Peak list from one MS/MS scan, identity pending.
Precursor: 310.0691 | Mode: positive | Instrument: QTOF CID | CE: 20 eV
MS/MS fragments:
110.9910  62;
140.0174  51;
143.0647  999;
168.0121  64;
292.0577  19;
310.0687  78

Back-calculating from [M+H]+, 310.0691 - 1.0073 yields a neutral mass of 309.0618 Da.
Taking C13H15N3O2S2 from the 70 candidates at 10 ppm (+4.1 ppm error, RDBE 8).
Annotated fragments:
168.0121 C7H6NO2S+, loss of C6H10N2S
143.0647 C6H11N2S+, loss of C7H5NO2S
140.0174 C6H6NOS+, loss of C7H10N2OS
110.9910 C5H3OS+, loss of C8H13N3OS
Proposed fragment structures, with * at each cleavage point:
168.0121 *C(=O)CNC(=O)c1ccsc1
143.0647 *Nc1ncc(C(C)C)s1
140.0174 *CNC(=O)c1ccsc1
110.9910 *C(=O)c1ccsc1
Correct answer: CC(C)c1cnc(NC(=O)CNC(=O)c2ccsc2)s1 with formula C13H15N3O2S2
